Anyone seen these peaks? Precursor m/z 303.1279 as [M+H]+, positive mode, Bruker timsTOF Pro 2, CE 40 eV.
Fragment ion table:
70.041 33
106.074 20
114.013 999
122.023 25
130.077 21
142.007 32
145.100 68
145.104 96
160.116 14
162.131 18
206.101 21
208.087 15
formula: C15H18N4OS
smiles: Cc1ccccc1C1CCN(C(=O)CSc2nnc[nH]2)C1
